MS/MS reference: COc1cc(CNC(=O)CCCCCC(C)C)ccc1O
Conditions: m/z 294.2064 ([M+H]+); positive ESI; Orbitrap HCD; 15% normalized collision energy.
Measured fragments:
INTENSE, > 30 %: [137.0595]
MODERATE, 5–30 %: [170.1539]
FAINT, ≤ 5 %: [123.1166]
